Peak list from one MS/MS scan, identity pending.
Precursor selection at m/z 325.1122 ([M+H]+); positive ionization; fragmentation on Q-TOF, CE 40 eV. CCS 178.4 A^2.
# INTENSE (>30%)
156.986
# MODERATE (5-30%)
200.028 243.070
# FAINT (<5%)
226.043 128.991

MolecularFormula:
C16H18ClFN2O2
Write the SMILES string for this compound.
C1CCC1C(=O)N1CCN(C(=O)c2ccc(Cl)cc2F)CC1
